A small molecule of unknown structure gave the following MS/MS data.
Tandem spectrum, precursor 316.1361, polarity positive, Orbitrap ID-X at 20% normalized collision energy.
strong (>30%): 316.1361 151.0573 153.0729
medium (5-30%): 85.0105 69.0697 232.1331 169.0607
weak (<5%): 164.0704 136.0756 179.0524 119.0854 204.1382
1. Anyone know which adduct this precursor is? [M+H]+
2. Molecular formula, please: C18H21NO2S
3. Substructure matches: amide; benzene ring; thiophene
4. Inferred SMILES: CCOc1ccc(NC(=O)C2(c3cccs3)CCCC2)cc1
